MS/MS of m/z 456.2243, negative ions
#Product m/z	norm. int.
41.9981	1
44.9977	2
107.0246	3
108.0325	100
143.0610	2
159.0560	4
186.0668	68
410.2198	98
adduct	[M+HCOO]-
formula	C22H29N5O3
fragments	410.2198 C22H28N5O3-; 186.0668 C10H8N3O-; 159.0560 C9H7N2O-
groups	amide, urea, pyridine, piperidine
smiles	CCC(CC)C(=O)N1CCC(NC(=O)Nc2ccc(Oc3cccnc3)nc2)CC1
instrument	Orbitrap ID-X
collision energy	stepped or merged NCE 15/20/60
